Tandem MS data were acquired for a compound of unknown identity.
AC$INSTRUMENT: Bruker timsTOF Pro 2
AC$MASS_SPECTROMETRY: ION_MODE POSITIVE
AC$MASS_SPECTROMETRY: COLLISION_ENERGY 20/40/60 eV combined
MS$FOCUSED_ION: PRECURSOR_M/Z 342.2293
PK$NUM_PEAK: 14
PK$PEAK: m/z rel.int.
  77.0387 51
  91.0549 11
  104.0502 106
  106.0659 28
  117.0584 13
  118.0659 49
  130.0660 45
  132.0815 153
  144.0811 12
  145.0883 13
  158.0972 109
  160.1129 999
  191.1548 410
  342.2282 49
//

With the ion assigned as [M+H]+, the free molecule has mass 342.2293 - 1.0073 = 341.2220.
The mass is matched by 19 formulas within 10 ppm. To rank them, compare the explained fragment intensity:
C19H27N5O +1.4 ppm, 99%
C16H28FN5O2 -2.0 ppm, 92%
C17H32N3O2P -3.5 ppm, 91%
C16H31N5OS -8.5 ppm, 91%
C19H32FNOS +9.3 ppm, 71%
C19H27N5O was retained as the molecular formula: +1.4 ppm, RDBE 9, best fragment agreement.
Key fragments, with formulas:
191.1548 C12H19N2+, loss of C7H9N3O
160.1129 C11H14N+, loss of C8H14N4O
158.0972 C11H12N+, loss of C8H16N4O
132.0815 C9H10N+, loss of C10H18N4O
104.0502 C7H6N+, loss of C12H22N4O
Proposed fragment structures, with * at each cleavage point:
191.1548 *N(C)C1CCCN(c2ccccc2)C1
160.1129 *C1CCCN(c2ccccc2)C1
158.0972 *C1CCCN(c2ccccc2)C1
The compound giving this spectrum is 1-methyl-1-(1-phenylpiperidin-3-yl)-3-[1-(propan-2-yl)-1H-pyrazol-4-yl]urea, C19H27N5O, SMILES CC(C)n1cc(NC(=O)N(C)C2CCCN(c3ccccc3)C2)cn1.
